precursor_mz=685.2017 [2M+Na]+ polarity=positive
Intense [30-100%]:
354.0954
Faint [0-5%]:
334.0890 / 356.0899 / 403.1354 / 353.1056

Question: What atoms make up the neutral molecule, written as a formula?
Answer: C15H19F2NO3S
Question: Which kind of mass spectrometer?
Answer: Bruker timsTOF Pro 2
Question: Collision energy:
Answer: 40 eV
Question: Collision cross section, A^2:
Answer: 249.2
